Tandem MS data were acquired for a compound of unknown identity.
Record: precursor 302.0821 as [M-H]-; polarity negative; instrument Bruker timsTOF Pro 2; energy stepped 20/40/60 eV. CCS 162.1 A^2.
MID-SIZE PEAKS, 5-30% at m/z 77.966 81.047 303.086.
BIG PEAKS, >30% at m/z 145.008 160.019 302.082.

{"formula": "C11H17N3O5S", "smiles": "Cn1nccc1S(=O)(=O)NC(C(=O)O)C1CCOCC1"}
